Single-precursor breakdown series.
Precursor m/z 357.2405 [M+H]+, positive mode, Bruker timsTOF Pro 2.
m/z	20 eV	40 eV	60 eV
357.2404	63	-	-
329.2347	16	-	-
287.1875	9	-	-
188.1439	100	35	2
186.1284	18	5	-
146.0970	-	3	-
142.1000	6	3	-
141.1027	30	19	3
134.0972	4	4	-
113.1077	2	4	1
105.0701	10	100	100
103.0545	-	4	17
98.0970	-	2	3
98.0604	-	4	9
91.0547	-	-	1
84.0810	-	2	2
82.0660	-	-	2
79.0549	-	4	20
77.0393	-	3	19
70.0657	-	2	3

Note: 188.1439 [C13H18N+] is the top peak at low CE, replaced by 105.0701 [C8H9+] once the energy is high.
{"fragments": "188.1439 C13H18N+, 186.1284 C13H16N+, 141.1027 C7H13N2O+, 105.0701 C8H9+, 103.0545 C8H7+, 79.0549 C6H7+, 77.0393 C6H5+", "formula": "C19H28N6O", "smiles": "CC(C)c1nnnn1CC(=O)NC1CCN(CCc2ccccc2)CC1", "name": "N-[1-(2-phenylethyl)piperidin-4-yl]-2-[5-(propan-2-yl)-1H-1,2,3,4-tetrazol-1-yl]acetamide"}
